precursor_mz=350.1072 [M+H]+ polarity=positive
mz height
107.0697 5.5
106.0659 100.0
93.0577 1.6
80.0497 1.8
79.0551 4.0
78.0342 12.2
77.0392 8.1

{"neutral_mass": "349.0997", "formula": "C18H15N5OS", "precursor_ion": "C18H16N5OS+", "diagnostic_ions": "77.0392 = phenyl", "smiles": "O=c1[nH]c(SCCc2cccnc2)nc2c1cnn2-c1ccccc1", "instrument": "Bruker timsTOF Pro 2", "collision_energy": "60 eV", "ccs": "173.9"}
